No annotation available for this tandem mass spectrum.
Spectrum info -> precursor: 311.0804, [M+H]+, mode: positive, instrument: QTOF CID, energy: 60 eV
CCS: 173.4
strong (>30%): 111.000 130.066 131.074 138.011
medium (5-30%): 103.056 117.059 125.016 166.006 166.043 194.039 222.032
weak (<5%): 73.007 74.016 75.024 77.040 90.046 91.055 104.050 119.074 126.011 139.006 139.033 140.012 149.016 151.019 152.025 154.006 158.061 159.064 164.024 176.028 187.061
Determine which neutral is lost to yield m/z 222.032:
C3H7NO2
Which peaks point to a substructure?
125.016 = chlorobenzyl
Provide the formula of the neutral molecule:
C14H15ClN2O4
RDBE:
8
Propose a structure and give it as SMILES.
CC(NC(=O)C1CCN(c2cccc(Cl)c2)C1=O)C(=O)O
